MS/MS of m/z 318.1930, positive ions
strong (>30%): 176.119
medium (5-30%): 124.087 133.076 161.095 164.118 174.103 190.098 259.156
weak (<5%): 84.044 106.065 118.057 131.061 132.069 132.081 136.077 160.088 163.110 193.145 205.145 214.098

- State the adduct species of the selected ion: [M+H]+
- Exact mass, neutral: 317.1852
- Which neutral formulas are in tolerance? C11H26F3N5S (-1.2 ppm), C16H23N5O2 (+1.7 ppm), C13H27N5O2S (-8.9 ppm); 15 CHNOPSFCl formulas within 10 ppm
- What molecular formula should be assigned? C16H23N5O2
- Connectivity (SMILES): CC(=O)N1CC(C(=O)N2CCCC2c2ccc(N(C)C)nn2)C1
- Proper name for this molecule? 1-(3-{2-[6-(dimethylamino)pyridazin-3-yl]pyrrolidine-1-carbonyl}azetidin-1-yl)ethan-1-one
- Instrument: Bruker timsTOF Pro 2
- CE: 40 eV
- CCS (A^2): 167.0
